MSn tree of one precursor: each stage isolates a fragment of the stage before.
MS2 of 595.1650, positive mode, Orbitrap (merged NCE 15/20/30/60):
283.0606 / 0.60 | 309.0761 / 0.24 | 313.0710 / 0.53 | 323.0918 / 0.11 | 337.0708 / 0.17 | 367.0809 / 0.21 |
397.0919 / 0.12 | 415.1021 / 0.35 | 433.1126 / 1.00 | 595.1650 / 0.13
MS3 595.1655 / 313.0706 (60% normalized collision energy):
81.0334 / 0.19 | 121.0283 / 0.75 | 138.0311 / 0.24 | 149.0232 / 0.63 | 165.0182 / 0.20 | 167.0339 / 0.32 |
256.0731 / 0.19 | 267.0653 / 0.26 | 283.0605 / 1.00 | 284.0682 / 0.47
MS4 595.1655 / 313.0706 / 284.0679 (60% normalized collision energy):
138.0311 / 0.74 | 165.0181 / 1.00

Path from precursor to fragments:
C27H31O15+, minus C10H18O9 gives C17H13O6+, minus CHO gives C16H12O5+
ADDUCT: [M+H]+
FORMULA: C27H30O15
CLASS: Flavonoids
NP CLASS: Shikimates and Phenylpropanoids > Flavonoids > Flavones
SMILES: O=c1cc(-c2ccc(O)cc2)oc2cc(O)c(C3OC(CO)C(O)C(O)C3OC3OC(CO)C(O)C(O)C3O)c(O)c12
NAME: Meloside A
